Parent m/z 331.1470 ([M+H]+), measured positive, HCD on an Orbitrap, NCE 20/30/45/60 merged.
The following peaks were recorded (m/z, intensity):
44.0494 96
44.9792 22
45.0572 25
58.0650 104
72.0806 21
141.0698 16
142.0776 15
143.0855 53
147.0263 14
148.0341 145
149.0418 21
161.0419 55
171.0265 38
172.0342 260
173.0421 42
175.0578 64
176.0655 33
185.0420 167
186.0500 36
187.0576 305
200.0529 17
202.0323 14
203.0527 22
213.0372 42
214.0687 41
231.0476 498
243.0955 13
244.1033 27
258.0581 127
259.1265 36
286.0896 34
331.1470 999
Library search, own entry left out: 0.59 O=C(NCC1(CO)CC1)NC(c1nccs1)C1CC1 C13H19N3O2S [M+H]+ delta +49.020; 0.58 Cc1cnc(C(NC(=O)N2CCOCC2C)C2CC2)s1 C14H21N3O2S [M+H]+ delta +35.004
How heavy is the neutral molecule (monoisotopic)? 330.1402
State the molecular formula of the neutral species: C18H22N2O2S
Top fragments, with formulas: 258.0581 C14H12NO2S+; 231.0476 C13H11O2S+; 213.0372 C13H9OS+; 187.0576 C12H11S+; 185.0420 C12H9S+; 148.0341 C9H8S+; 58.0650 C3H8N+; 44.0494 C2H6N+
Compound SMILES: c1(C(C#N)(CCN(C)C)C(=O)OCC)csc2ccc(C)cc12
